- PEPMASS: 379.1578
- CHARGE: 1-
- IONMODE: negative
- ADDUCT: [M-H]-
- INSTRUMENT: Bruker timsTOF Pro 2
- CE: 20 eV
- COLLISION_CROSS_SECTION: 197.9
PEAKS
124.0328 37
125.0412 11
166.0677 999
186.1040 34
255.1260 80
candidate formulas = C21H21FN4O2 (+0.6 ppm), C14H27F3O8 (-1.9 ppm), C15H28N2O7S (+8.8 ppm), C19H29N2O2PS (-9.6 ppm); 95 CHNOPSFCl formulas within 10 ppm
formula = C21H21FN4O2
smiles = Cc1cc(NC(=O)N2CCOc3ccc(F)cc3C2)nn1Cc1ccccc1
